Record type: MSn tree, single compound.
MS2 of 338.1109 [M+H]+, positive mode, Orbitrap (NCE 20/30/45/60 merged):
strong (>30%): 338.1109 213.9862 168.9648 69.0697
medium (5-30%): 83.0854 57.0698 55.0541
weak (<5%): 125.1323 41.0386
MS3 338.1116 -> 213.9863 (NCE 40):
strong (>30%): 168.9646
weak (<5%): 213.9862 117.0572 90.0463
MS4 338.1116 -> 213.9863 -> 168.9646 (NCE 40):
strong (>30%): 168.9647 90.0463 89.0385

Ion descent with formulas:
C17H25BrNO+ -(C9H16)-> C8H9BrNO+ -(CH3NO)-> C7H6Br+
Give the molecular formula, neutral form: C17H24BrNO
Proposed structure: CC1CC(NC(=O)Cc2ccc(Br)cc2)CC(C)(C)C1
